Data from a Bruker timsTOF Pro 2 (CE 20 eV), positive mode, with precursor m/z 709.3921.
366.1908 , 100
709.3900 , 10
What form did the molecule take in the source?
[2M+Na]+
Top-ranked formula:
C18H25N5O2
